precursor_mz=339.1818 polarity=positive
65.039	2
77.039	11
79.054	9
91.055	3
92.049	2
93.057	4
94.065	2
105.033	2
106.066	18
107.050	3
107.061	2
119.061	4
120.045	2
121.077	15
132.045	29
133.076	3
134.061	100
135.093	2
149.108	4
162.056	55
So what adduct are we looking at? [M+H]+
Exact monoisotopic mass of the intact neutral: 338.1743
Possible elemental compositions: C19H22N4O2 (+0.7 ppm), C19H30OS2 (+2.1 ppm), C16H28F2O3S (+5.3 ppm); 38 CHNOPSFCl formulas within 10 ppm
Identify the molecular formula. C19H22N4O2
Deduce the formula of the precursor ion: C19H23N4O2+
Inferred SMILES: C1CN(Cc2ccc3c(c2)NC(=O)CO3)CCN1c1cnccc1C
MS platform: Bruker timsTOF Pro 2
Which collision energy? 60 eV
CCS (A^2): 192.7
